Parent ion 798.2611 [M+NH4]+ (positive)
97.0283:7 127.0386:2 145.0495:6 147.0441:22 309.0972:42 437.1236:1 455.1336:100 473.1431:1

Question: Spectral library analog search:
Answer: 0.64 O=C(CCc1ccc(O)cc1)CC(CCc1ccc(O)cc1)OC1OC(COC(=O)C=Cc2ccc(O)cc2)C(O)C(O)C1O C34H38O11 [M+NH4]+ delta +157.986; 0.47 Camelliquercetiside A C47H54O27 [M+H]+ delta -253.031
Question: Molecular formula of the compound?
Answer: C39H40O17
Question: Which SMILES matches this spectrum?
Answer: O=C(C=Cc1ccc(O)cc1)OCC1OC(OC2(CO)OC(CO)C(OC(=O)C=Cc3ccc(O)cc3)C2O)C(OC(=O)C=Cc2ccc(O)cc2)C(O)C1O
Question: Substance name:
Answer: Myricadenin A
Question: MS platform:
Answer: Orbitrap ID-X
Question: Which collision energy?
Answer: NCE 15%
